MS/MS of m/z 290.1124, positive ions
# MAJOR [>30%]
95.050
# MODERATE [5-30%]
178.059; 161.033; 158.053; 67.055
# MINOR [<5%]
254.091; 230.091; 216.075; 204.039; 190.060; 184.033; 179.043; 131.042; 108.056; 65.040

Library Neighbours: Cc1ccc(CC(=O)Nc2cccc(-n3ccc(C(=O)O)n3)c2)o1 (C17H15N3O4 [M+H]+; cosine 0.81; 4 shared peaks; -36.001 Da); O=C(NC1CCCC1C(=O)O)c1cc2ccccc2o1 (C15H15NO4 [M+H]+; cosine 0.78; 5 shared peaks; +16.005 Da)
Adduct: [M+H]+
Formula: C12H14F3N3O2
Precursor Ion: C12H15F3N3O2+
Fragments: 204.039 C7H5F3N3O+; 178.059 C6H7F3N3+; 161.033 C6H4F3N2+; 158.053 C6H6F2N3+; 67.055 C5H7+
Groups: carboxylic acid, pyrimidine, trifluoromethyl
Smiles: Cc1cc(C(F)(F)F)nc(NC2CCCC2C(=O)O)n1
Name: rac-(1R,2S)-2-{[4-methyl-6-(trifluoromethyl)pyrimidin-2-yl]amino}cyclopentane-1-carboxylic acid
Instrument: Bruker timsTOF Pro 2
Collision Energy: 40 eV
